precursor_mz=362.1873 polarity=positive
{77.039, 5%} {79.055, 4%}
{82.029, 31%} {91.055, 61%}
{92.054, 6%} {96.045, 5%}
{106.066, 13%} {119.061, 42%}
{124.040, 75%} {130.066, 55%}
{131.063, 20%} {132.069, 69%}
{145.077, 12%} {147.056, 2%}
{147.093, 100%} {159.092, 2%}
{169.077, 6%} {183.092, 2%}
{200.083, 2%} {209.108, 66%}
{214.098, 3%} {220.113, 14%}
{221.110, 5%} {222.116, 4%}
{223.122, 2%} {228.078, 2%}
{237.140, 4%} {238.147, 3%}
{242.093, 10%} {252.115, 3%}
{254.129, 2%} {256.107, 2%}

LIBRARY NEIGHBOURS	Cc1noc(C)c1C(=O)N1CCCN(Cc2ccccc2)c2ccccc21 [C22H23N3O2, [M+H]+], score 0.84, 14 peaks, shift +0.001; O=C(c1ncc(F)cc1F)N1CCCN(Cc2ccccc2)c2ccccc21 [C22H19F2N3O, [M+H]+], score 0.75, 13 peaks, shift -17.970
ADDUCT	[M+H]+
NEUTRAL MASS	361.1790
CANDIDATE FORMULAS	C22H23N3O2 (+2.8 ppm), C17H24ClN7 (+5.1 ppm), C11H25F2N5O6 (+7.6 ppm), C15H28FN5S2 (+8.3 ppm), C15H28N3O5P (+9.3 ppm); 57 CHNOPSFCl formulas within 10 ppm
FORMULA	C22H23N3O2
DIAGNOSTIC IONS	91.055 = benzyl/tropylium
SMILES	Cc1nc(C(=O)N2CCCN(Cc3ccccc3)c3ccccc32)c(C)o1
NAME	1-benzyl-5-(2,5-dimethyl-1,3-oxazole-4-carbonyl)-2,3,4,5-tetrahydro-1H-1,5-benzodiazepine
INSTRUMENT	Bruker timsTOF Pro 2
COLLISION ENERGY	60 eV
CCS	181.4
